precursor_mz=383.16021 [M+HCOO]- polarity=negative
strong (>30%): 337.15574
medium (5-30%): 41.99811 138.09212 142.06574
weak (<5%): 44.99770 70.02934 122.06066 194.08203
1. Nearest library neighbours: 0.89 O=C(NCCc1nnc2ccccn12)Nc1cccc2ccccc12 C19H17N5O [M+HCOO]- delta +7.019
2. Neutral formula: C20H22N2O3
3. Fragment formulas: 337.15574 C20H21N2O3-, 142.06574 C10H8N-, 41.99811 CNO-
4. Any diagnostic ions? 41.99811 = cyanate
5. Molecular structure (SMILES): O=C(O)C12CCC(C(=O)NCCc3cnc4ccccc4c3)(CC1)C2
6. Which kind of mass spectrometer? Orbitrap ID-X, MSn scans merged into one pseudo-MS2
7. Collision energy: merged NCE 15/20/40/60
